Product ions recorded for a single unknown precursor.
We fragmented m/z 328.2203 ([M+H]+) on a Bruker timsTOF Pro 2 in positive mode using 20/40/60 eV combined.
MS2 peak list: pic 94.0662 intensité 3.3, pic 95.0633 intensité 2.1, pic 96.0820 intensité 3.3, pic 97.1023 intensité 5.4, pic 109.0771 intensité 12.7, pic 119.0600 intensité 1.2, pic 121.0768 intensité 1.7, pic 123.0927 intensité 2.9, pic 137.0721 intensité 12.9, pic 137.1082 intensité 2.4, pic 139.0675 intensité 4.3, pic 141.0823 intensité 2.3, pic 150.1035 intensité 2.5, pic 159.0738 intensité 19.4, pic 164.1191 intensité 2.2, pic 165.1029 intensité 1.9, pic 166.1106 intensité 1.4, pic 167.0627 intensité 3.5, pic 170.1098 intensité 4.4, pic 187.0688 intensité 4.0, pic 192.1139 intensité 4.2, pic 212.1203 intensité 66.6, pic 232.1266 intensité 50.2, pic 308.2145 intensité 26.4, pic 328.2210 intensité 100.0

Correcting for [M+H]+, the parent compound comes out at 328.2203 - 1.0073 = 327.2130 Da.
Q: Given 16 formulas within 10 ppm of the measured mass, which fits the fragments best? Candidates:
C12H25N9O2 -0.3 ppm, 7%
C17H27F2N3O +2.5 ppm, 81%
C10H30N7O3P -5.4 ppm, 13%
Checked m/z 308.2145 again - fits C17H27FN3O+ under C17H27F2N3O, nothing fits under C10H30N7O3P.
Fragments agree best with C17H27F2N3O, which has 5 rings plus double bonds and a +2.5 ppm error.
Identify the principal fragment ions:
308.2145 C17H27FN3O+, loss of hydrogen fluoride (FH)
232.1266 C10H16F2N3O+, loss of C7H12
212.1203 C10H15FN3O+, loss of C7H13F
192.1139 C10H14N3O+, loss of C7H14F2
159.0738 C7H9F2N2+, loss of C10H19NO
137.0721 C7H9N2O+, loss of C10H19F2N
97.1023 C7H13+, loss of C10H15F2N3O
Verdict: CCN(C(=O)Cc1c(C)nn(C(F)F)c1C)C1CCCCC1C (formula C17H27F2N3O).
